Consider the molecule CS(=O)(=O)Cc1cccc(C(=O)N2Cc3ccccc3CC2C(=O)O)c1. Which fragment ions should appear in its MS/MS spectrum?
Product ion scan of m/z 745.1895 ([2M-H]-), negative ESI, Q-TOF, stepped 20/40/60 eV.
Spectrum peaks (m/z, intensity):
78.9851;5 / 264.1400;20 / 328.1012;3 / 372.0917;100
CCS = 258.0
